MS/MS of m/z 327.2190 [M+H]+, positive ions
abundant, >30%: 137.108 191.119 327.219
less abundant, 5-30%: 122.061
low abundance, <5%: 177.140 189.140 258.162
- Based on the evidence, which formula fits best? C19H26N4O
- Parent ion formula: C19H27N4O+
- Putative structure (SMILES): COc1ccc(CN2CCCC2c2nc3c(n2C)CCCC3)cn1
- Instrument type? Bruker timsTOF Pro 2
- CE: 20 eV
- Collision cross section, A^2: 172.0
